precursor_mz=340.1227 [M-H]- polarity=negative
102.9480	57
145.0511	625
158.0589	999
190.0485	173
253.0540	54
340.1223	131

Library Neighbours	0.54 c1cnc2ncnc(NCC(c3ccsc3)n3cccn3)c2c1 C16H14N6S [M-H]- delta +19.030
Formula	C17H19N5OS
Smiles	c1cnc2ncnc(NCC(c3ccsc3)N3CCOCC3)c2c1
Instrument	Orbitrap ID-X
Collision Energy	NCE 45%
